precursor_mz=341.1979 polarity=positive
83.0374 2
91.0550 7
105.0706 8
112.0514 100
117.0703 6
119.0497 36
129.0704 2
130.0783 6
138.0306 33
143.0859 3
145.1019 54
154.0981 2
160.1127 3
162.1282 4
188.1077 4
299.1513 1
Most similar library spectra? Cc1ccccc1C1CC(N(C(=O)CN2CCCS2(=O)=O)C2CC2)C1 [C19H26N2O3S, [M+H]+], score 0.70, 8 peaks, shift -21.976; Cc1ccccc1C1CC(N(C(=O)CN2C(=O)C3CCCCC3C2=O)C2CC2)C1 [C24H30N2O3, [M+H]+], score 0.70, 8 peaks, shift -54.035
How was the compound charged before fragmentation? [M+H]+
Molecular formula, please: C19H24N4O2
Which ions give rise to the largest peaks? 188.1077 C12H14NO+; 145.1019 C11H13+; 138.0306 C5H4N3O2+; 130.0783 C10H10+; 117.0703 C9H9+; 112.0514 C4H6N3O+; 105.0706 C8H9+; 91.0550 C7H7+
Precursor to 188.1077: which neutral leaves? C7H11N3O
Which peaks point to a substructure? 91.0550 = benzyl/tropylium
Ring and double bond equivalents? 10
SMILES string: Cc1ccccc1C1CCCN1C(=O)Nc1ccc(OC(C)C)nn1
Instrument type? Bruker timsTOF Pro 2
CE: 40 eV
CCS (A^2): 185.4
